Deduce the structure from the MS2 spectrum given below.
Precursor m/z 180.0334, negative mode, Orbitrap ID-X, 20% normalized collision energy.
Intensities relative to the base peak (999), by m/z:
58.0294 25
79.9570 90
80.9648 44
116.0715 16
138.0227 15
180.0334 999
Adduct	[M-H]-
Formula	C5H11NO4S
Smiles	CC(=O)NCCCS(=O)(=O)O
Name	Acamprosate
